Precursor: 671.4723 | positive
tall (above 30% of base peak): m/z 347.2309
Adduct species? [2M+Na]+. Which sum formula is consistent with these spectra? C18H32N2O3. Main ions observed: 347.2309 C18H32N2NaO3+. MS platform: Bruker timsTOF Pro 2. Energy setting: 20 eV. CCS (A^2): 273.8.
